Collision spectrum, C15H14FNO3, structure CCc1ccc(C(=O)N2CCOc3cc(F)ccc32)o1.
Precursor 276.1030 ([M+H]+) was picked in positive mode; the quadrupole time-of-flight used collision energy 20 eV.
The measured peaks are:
**Strong (> 30 %)** 123.0449, 276.1037 [C15H15FNO3+]
**Medium (5–30 %)** 152.0512 [C8H7FNO+], 180.0465 [C9H7FNO2+]
